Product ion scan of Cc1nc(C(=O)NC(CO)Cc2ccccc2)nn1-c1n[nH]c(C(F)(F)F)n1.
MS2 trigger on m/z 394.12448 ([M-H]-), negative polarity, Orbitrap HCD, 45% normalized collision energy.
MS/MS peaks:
151.02301 [9] 169.03224 [2] 175.02302 [100] 217.04479 [17](C6H4F3N6-) 286.06646 [18](C9H7F3N7O-) 394.12419 [8](C16H15F3N7O2-)
